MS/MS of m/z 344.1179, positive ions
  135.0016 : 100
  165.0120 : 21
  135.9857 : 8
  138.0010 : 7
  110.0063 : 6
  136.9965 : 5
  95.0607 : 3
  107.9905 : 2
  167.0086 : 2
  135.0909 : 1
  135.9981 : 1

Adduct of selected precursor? [M+H]+. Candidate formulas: C16H17N5O2S (+1.0 ppm), C10H19F2N5O4S (-5.7 ppm), C15H19ClF5N (-5.8 ppm); 70 CHNOPSFCl formulas within 10 ppm. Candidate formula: C16H17N5O2S. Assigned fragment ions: 165.0120 C7H5N2OS+; 135.9857 C6H2NOS+; 135.0016 C6H3N2S+. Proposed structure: Cn1cc(C2CCCN2C(=O)Cn2cnc3sccc3c2=O)cn1. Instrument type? Bruker timsTOF Pro 2. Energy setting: 60 eV. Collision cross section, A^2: 175.3.
